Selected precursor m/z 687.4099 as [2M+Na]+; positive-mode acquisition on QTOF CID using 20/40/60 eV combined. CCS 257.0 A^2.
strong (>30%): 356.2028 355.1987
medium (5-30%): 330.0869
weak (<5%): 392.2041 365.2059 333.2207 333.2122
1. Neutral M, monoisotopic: 332.2100
2. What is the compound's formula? C19H28N2O3
3. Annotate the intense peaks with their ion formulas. 355.1987 C19H28N2NaO3+
